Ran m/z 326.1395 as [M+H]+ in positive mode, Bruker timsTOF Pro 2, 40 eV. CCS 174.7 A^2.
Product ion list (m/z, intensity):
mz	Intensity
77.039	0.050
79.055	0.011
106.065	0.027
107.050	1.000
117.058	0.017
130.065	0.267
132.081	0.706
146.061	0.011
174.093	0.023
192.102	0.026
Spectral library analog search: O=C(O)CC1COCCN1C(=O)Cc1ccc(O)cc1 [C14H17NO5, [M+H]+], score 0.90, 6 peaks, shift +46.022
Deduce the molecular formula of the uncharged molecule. C19H19NO4
Loss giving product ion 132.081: C10H10O4
What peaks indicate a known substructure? 107.050 = hydroxybenzyl, 77.039 = phenyl
Structure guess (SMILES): O=C(O)CC1CCN(C(=O)Cc2ccc(O)cc2)c2ccccc21
